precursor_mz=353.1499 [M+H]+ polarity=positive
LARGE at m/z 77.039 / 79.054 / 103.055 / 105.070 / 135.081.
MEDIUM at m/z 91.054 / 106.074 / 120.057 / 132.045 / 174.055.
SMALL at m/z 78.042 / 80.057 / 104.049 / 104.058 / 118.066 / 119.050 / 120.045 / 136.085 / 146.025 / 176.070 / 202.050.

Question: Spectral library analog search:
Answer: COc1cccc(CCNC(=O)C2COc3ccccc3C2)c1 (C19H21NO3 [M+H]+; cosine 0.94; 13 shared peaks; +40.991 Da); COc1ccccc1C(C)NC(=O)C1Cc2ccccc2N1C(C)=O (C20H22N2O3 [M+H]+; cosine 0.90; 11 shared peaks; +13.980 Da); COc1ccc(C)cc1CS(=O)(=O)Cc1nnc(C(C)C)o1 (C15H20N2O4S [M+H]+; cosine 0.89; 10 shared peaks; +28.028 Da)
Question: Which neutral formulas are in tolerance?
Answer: C20H20N2O4 (+0.9 ppm), C13H17FN8O3 (+5.3 ppm), C9H22F2N4O8 (+5.8 ppm), C10H21ClF4N6O (+7.0 ppm); 75 CHNOPSFCl formulas within 10 ppm
Question: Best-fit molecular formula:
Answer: C20H20N2O4
Question: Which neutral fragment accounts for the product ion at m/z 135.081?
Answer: C11H10N2O3
Question: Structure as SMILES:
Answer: COc1ccccc1C(C)NC(=O)c1cccc(N2C(=O)CCC2=O)c1
Question: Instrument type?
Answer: Bruker timsTOF Pro 2
Question: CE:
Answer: 60 eV
Question: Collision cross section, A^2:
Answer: 187.7
